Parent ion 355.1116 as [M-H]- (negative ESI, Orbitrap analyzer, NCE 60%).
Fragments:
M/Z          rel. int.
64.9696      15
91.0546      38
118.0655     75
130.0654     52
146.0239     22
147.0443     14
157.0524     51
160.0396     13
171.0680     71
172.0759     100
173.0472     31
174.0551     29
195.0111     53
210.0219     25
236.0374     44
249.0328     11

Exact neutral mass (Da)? 356.1195
Can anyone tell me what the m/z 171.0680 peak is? C11H9NO-
Q: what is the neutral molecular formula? C19H20N2O3S
Double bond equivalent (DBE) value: 11
Please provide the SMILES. Cc1noc(C)c1-c1ccc(S(=O)(=O)NCCc2ccccc2)cc1
Structure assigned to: 4-(3,5-DIMETHYL-1,2-OXAZOL-4-YL)-N-(2-PHENYLETHYL)BENZENE-1-SULFONAMIDE
